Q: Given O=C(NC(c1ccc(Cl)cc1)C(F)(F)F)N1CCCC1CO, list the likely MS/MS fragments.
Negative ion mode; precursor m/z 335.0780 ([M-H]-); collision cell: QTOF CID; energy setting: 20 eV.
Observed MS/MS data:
138.011 = 0.02 C7H5ClN- / 166.007 = 0.03 C8H5ClNO- / 168.003 = 0.14 C8H4ClFN- / 188.009 = 0.05 C8H5ClF2N- / 213.987 = 0.12 C9H3ClF2NO- / 233.995 = 0.08 C9H4ClF3NO- / 237.082 = 0.06 / 265.076 = 0.05 C13H14ClN2O2- / 275.059 = 0.09 C14H12ClN2O2- / 295.065 = 0.16 C14H13ClFN2O2- / 315.071 = 0.19 C14H14ClF2N2O2- / 335.077 = 1.00 C14H15ClF3N2O2-
